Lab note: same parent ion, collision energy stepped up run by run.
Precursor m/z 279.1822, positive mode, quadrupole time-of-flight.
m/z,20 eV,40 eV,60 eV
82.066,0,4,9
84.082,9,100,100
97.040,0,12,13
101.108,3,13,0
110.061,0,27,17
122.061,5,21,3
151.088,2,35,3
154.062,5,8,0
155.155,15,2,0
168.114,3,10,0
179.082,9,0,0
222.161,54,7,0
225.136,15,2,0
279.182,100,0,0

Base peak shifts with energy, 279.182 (C14H23N4O2+) first, then 84.082 (C5H10N+) at the top of the ramp.
adduct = [M+H]+
fragments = 225.136 C10H17N4O2+, 168.114 C8H14N3O+, 155.155 C9H19N2+, 151.088 C8H11N2O+, 122.061 C7H8NO+, 110.061 C6H8NO+, 101.108 C5H13N2+, 97.040 C4H5N2O+
formula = C14H22N4O2
smiles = Cc1nonc1CC(=O)N1CCC(NC2CCC2)CC1
